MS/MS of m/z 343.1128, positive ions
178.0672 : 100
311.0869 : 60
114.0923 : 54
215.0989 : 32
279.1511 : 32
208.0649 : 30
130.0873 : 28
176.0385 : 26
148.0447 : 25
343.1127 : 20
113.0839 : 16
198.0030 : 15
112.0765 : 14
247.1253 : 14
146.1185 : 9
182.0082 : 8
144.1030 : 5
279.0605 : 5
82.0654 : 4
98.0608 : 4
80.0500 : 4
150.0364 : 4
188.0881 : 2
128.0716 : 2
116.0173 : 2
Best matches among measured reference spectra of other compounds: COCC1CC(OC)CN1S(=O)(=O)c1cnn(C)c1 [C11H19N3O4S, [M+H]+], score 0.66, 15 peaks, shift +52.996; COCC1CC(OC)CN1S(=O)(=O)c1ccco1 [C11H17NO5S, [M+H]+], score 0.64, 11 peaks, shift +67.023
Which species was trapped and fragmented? [M+H]+
Uncharged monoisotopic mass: 342.1050
Formula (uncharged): C15H19FN2O4S
Which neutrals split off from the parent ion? CH4O (methanol) to 311.0869
Elucidated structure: COCC1CC(OC)CN1S(=O)(=O)c1c[nH]c2cccc(F)c12
Which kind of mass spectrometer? Bruker timsTOF Pro 2
Collision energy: 20 eV
CCS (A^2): 167.0
